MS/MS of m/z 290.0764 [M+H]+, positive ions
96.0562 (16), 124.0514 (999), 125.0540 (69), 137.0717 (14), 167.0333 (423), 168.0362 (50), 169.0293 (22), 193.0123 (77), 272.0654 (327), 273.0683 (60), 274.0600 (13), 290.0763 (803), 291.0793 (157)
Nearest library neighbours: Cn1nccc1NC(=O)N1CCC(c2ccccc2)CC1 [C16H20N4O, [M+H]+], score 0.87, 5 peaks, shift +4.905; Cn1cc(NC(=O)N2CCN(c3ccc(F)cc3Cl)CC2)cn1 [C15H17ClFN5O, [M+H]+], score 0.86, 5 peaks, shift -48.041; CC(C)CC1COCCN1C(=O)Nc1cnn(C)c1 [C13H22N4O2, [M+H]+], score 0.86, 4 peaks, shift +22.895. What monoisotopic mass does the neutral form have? 289.0685. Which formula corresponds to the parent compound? C14H12FN3OS. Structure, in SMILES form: O=C(Nc1ccn(C)n1)c1sc2cccc(F)c2c1C. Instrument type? Bruker timsTOF Pro 2. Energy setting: 20 eV. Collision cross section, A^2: 164.5.
